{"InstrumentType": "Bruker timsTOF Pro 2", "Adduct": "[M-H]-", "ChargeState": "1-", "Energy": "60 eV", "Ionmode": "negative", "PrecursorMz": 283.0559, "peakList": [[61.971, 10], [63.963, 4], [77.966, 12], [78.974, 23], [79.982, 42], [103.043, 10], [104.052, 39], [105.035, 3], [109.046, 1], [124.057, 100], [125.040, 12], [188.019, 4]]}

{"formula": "C12H13FN2O3S", "name": "3-fluoro-5-methyl-N-[2-(1,2-oxazol-4-yl)ethyl]benzene-1-sulfonamide", "smiles": "Cc1cc(F)cc(S(=O)(=O)NCCc2cnoc2)c1"}
